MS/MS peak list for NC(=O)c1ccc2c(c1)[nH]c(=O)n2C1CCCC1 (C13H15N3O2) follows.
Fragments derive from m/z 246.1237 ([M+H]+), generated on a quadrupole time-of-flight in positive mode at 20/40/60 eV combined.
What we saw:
**30-100%** 135.0560 [C7H7N2O+], 178.0613 [C8H8N3O2+]
**5-30%** 80.0511, 92.0490, 105.0455 [C6H5N2+], 107.0614 [C6H7N2+], 133.0395 [C7H5N2O+], 161.0356 [C8H5N2O2+], 203.1180 [C12H15N2O+], 229.0987 [C13H13N2O2+], 246.1238 [C13H16N3O2+]
**0-5%** 108.0415
Collision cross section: 238.9
